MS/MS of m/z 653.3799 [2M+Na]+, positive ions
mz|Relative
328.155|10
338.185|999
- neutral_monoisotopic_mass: 315.1947
- Which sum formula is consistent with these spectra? C18H25N3O2
- What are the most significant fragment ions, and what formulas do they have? 338.185 C18H25N3NaO2+
- Instrument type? Bruker timsTOF Pro 2
- CE: 20 eV
- CCS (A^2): 258.9
